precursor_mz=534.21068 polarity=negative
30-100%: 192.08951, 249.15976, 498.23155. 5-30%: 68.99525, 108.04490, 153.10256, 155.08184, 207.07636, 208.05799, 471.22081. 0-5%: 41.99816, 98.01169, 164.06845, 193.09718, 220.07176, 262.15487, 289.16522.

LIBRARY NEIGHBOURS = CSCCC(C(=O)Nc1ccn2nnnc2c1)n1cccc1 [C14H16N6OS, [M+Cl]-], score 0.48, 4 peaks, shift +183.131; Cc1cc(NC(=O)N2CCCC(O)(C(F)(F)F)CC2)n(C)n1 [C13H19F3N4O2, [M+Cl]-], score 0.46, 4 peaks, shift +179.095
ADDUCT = [M+Cl]-
CANDIDATE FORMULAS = C23H32F3N5O4 (+1.3 ppm), C21H43ClN3O4PS (+2.5 ppm), C26H31F2N5O3 (+3.6 ppm), C18H35F2N7O5S (+4.9 ppm); 93 CHNOPSFCl formulas within 5 ppm
FORMULA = C23H32F3N5O4
PRECURSOR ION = C23H32ClF3N5O4-
FRAGMENTS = 498.23155 C23H31F3N5O4-, 471.22081 C22H30F3N4O4-, 249.15976 C14H21N2O2-
SMILES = CC(C)(C)C(NC(=O)C(F)(F)F)C(=O)N1CC2C(C1C(=O)NC(C#N)CC1CCNC1=O)C2(C)C
NAME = Nirmatrelvir
INSTRUMENT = Orbitrap ID-X, MSn scans merged into one pseudo-MS2
COLLISION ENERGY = merged NCE 15/20/40/60
